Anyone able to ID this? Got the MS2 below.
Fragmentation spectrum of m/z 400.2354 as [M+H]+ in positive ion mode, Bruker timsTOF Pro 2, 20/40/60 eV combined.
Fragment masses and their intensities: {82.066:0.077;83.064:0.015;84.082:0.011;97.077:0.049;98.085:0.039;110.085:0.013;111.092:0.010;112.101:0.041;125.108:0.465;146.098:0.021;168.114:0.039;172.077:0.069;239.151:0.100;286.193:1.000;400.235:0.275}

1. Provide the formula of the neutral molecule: C21H29N5O3
2. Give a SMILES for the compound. COCc1noc(C(C)N2CCN(CC(=O)N3CCCc4ccccc43)CC2)n1
